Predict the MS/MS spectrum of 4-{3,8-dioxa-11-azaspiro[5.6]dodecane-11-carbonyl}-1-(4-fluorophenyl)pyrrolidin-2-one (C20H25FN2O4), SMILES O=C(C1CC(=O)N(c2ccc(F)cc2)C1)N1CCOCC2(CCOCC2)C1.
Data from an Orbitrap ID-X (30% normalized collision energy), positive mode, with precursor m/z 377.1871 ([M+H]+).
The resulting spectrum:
81.0698,2 124.0556,100 126.0549,4 172.1333,3 178.0663,2 226.1439,18 254.1386,50 377.1866,7
